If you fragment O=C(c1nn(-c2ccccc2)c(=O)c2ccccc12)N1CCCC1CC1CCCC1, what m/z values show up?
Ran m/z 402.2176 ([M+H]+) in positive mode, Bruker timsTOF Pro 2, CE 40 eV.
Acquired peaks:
DOMINANT (over 30%): 221.0718 [C14H9N2O+], 249.0664 [C15H9N2O2+]. INTERMEDIATE (5 to 30%): 93.0341 [C6H5O+], 130.0299 [C8H4NO+]. MINOR (up to 5%): 95.0864 [C7H11+], 193.0755 [C13H9N2+], 205.0774 [C14H9N2+], 267.0783.
Collision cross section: 197.9
